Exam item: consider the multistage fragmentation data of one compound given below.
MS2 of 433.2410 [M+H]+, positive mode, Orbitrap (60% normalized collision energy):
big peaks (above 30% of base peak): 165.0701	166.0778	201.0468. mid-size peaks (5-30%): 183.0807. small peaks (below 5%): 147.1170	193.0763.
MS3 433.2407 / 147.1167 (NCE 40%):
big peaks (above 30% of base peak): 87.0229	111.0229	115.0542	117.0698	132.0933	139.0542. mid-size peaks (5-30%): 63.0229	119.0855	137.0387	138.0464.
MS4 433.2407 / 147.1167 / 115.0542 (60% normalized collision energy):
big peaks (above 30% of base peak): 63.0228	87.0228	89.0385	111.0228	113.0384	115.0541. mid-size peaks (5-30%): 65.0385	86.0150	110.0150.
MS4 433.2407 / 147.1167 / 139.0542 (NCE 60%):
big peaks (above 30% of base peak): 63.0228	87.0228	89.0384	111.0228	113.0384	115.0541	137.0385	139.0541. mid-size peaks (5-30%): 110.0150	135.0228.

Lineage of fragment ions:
C28H34ClN2+, minus C17H19ClN2 gives C11H15+, minus C2H8 gives C9H7+
Identify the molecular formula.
C28H33ClN2
Name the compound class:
Benzene and substituted derivatives / Diphenylmethanes
Connectivity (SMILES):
CC(C)(C)c1ccc(CN2CCN(C(c3ccccc3)c3ccc(Cl)cc3)CC2)cc1
Compound:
Buclizine
